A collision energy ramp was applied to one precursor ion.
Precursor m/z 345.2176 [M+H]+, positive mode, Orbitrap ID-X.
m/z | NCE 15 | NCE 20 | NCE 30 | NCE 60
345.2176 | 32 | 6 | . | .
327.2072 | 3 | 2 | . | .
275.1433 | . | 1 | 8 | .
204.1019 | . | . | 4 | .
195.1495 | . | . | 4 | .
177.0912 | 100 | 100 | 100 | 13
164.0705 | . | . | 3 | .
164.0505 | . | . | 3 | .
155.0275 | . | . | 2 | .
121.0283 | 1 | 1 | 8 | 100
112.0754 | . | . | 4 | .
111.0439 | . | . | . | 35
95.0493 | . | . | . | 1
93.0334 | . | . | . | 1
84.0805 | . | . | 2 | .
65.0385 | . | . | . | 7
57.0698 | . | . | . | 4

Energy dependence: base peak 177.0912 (C11H13O2+) at low CE -> 121.0283 (C7H5O2+) at high CE.
1. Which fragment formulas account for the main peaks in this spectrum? 177.0912 C11H13O2+; 121.0283 C7H5O2+
2. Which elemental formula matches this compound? C20H28N2O3
3. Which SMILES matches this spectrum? CC(C)COc1cccc(C(=O)N2CCCCC2C2CNC(=O)C2)c1
